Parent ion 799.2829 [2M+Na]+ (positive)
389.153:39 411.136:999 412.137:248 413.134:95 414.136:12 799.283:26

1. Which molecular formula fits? C20H24N2O4S
2. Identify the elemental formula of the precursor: C40H48N4NaO8S2+
3. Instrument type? Bruker timsTOF Pro 2
4. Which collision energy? 20 eV
5. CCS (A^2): 284.6
